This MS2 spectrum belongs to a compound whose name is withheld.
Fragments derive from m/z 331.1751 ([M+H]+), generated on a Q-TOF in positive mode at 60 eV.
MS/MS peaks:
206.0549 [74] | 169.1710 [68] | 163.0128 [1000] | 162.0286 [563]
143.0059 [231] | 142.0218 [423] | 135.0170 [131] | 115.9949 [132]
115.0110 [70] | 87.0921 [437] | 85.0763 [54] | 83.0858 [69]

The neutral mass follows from [M+H]+ as 331.1751 - 1.0073 = 330.1678 Da.
Mass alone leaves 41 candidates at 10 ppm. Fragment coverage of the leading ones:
C10H19FN10O2 +0.5 ppm, 65%
C17H25ClF2N2 +1.2 ppm, 54%
C10H27FN6OS2 +1.9 ppm, 70%
C10H27N4O6P +3.0 ppm, 74%
C15H21F3N4O +3.3 ppm, 100%
Most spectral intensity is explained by C15H21F3N4O; it sits at +3.3 ppm with RDBE 6.
Identify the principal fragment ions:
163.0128 C5H2F3N2O+, loss of C10H20N2
162.0286 C5H3F3N3+, loss of C10H19NO
143.0059 C5HF2N2O+, loss of C10H21FN2
135.0170 C4H2F3N2+, loss of C11H20N2O
87.0921 C4H11N2+, loss of C11H11F3N2O
Note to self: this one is O=C(c1nc[nH]c1C(F)(F)F)N1CCN(C2CCCCC2)CC1, C15H21F3N4O.
